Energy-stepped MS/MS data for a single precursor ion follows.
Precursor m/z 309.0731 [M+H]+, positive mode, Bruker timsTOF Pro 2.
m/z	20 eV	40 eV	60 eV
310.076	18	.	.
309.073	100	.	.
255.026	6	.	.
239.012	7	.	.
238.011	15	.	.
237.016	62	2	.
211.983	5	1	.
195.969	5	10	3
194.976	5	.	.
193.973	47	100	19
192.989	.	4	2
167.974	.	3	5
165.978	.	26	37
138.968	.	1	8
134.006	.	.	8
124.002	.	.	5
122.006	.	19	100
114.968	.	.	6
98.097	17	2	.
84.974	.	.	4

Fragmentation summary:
237.016 C10H9N2OS2+, 193.973 C8H4NOS2+, 165.978 C7H4NS2+, 98.097 C6H12N+
What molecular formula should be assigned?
C14H16N2O2S2
Inferred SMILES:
C1(CC)CN(C(=O)c2csc(-c3ccsc3)n2)CCO1
